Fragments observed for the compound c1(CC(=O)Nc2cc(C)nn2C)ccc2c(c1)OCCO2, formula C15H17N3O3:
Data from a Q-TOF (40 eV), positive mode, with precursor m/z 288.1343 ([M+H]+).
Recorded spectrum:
95.0609,76
97.0638,87
112.0874,999
121.0652,34
123.0445,33
138.0665,83
149.0601,417
Ion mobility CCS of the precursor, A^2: 171.1
